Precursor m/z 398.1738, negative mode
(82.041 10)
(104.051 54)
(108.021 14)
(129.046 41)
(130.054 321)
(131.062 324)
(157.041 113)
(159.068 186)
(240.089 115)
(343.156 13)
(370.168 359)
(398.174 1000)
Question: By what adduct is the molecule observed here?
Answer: [M-H]-
Question: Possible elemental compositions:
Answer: C22H21N7O (+0.8 ppm), C16H26ClN7O3 (+6.3 ppm), C11H26F5N7OS (-7.3 ppm), C22H26FN3OS (+7.6 ppm); 87 CHNOPSFCl formulas within 10 ppm
Question: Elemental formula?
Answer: C22H21N7O
Question: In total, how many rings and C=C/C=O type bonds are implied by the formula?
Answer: 16
Question: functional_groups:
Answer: amide, benzene ring, pyrazole
Question: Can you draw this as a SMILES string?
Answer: O=C(Cc1ccc(-n2cnnn2)cc1)Nc1ccnn1C1CCCc2ccccc21
Question: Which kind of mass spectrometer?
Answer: Bruker timsTOF Pro 2
Question: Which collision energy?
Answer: stepped 20/40/60 eV
Question: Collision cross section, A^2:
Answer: 195.6
